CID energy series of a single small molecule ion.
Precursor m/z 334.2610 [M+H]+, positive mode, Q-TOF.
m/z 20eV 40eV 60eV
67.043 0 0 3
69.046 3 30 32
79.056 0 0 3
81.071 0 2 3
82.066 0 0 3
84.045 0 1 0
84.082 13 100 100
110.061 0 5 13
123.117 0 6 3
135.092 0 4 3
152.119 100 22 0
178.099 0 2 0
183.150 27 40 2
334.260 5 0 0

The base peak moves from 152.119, C8H14N3+, at the lowest energy to 84.082, C5H10N+, at the highest.
What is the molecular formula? C18H31N5O. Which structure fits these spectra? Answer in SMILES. CC1(C)CC(NC(=O)N2CCCCC2c2ncc[nH]2)CC(C)(C)N1.
